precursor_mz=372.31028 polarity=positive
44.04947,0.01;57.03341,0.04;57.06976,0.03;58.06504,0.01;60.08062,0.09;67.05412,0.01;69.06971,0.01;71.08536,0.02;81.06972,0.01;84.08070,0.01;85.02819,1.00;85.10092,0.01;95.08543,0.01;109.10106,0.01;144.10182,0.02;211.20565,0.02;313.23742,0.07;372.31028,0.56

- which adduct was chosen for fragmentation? [M]+
- So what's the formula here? C21H42NO4+
- Assign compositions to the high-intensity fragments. 313.23742 C18H33O4+, 85.02819 C4H5O2+, 60.08062 C3H10N+, 57.06976 C4H9+, 57.03341 C3H5O+
- What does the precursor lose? C3H9N (trimethylamine) to 313.23742
- Class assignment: Quaternary ammonium salts
- Natural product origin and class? Fatty acids / Fatty esters / Fatty acyl carnitines
- What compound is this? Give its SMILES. CCCCCCCCCCCCCC(=O)OC(CC(=O)O)C[N+](C)(C)C
- Name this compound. Tetradecanoylcarnitine
- Instrument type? Orbitrap ID-X, MSn scans merged into one pseudo-MS2
- Energy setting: stepped or merged NCE 20/30/40/45/60
